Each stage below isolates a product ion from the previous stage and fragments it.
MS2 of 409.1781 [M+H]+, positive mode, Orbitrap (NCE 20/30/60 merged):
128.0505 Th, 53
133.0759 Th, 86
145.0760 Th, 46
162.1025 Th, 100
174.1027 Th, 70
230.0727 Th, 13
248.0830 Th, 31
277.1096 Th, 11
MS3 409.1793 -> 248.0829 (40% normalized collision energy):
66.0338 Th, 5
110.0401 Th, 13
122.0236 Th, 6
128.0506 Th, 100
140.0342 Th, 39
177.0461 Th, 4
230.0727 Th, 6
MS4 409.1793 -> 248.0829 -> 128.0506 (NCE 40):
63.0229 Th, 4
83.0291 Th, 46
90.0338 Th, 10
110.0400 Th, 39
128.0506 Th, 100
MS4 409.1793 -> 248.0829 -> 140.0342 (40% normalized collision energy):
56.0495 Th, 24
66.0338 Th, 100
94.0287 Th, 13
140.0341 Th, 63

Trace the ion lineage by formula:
C21H22FN6O2+ -(C9H11N3)-> C12H11FN3O2+
formula: C21H21FN6O2
smiles: C(CNCCc1nc(C(=O)NCc2ncccc2F)co1)c1nc2ccccc2[nH]1
